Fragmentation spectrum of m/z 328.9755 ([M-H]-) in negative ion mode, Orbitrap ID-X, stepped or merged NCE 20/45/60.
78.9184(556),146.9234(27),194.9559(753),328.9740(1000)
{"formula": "C15H11BrN2S", "precursor_ion": "C15H10BrN2S-", "fragments": "78.9184 Br-", "rdbe": "11", "smiles": "N(c1ccc(Br)cc1)c1nc(-c2ccccc2)cs1"}
